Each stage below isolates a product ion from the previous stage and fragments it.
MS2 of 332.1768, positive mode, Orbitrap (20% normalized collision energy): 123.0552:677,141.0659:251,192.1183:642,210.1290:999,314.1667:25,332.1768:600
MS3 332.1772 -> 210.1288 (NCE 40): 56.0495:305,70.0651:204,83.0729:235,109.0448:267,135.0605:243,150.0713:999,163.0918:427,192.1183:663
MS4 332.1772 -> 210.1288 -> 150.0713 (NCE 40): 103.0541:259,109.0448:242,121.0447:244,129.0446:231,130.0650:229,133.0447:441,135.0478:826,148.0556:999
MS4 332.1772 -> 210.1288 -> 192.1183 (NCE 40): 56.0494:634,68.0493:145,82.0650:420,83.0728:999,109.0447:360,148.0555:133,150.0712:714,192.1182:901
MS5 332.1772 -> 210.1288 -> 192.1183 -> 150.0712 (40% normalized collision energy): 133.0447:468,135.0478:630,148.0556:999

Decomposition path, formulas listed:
C18H23FN3O2+ -(C6H6N2O)-> C12H17FNO+ -(C3H8O)-> C9H9FN+
C18H23FN3O2+ -(C6H6N2O)-> C12H17FNO+ -(H2O)-> C12H15FN+ -(C3H6)-> C9H9FN+
adduct: [M+H]+
formula: C18H22FN3O2
smiles: c1cccc(CC2(O)CCN(C(=O)CCc3cnc[nH]3)CC2)c1F
